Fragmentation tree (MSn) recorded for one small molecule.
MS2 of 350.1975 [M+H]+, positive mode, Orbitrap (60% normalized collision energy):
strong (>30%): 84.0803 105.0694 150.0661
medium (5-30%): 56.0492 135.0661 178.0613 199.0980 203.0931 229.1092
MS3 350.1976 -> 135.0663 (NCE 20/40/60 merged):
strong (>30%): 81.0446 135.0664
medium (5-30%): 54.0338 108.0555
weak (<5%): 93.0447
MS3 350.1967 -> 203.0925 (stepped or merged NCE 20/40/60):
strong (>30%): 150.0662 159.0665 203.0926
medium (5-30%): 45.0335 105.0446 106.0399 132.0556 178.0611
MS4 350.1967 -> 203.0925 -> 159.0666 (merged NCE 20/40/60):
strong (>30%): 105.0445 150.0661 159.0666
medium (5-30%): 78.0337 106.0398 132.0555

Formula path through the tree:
C20H24N5O+ -(C14H17NO)-> C6H7N4+
{"formula": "C20H23N5O", "smiles": "CC(C(=O)N1CCC(Nc2cccn3ncnc23)CC1)c1ccccc1", "name": "2-PHENYL-1-[4-({[1,2,4]TRIAZOLO[1,5-A]PYRIDIN-8-YL}AMINO)PIPERIDIN-1-YL]PROPAN-1-ONE"}
